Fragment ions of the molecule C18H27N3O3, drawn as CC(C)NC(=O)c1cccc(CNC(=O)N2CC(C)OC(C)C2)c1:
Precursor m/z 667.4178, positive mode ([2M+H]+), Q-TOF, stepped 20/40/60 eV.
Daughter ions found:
(334.2129, 100),(116.1078, 39),(219.1133, 17),(275.1396, 12),(114.0922, 6),(98.0975, 6)
